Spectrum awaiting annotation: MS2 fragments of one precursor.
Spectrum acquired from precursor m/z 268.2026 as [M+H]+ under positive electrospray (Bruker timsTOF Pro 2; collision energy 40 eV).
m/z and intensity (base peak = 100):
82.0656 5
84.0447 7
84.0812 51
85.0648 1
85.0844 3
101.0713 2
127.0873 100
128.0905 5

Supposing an [M+H]+ ion, M works out to 268.2026 - 1.0073 = 267.1953 Da.
The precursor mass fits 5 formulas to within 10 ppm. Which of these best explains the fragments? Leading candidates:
C7H25N9S -0.1 ppm, 31%
C11H26FN3O3 -1.9 ppm, 0%
C14H25N3O2 +2.4 ppm, 95%
C9H26ClN7 +5.6 ppm, 0%
C7H22FN9O +8.2 ppm, 31%
Anyone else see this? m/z 127.0873 fits C6H11N2O+ from C14H25N3O2 but nothing from C7H25N9S.
Going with C14H25N3O2 here - most fragments fit it, +2.4 ppm off, RDBE 4.
Annotated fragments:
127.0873 C6H11N2O+, loss of C8H15NO
84.0812 C5H10N+, loss of C9H16N2O2; tetrahydropyridinium (piperidine type)
84.0447 C4H6NO+, loss of C10H20N2O
82.0656 C5H8N+, loss of C9H18N2O2
Fragments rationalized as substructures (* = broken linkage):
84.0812 *C1CCN(*)CC1
84.0447 *C(=O)N1CCC1
82.0656 *C1CCN(*)CC1
The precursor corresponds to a C14H25N3O2 species with structure CC(C)CC(=O)N1CCC(NC(=O)N2CCC2)CC1.
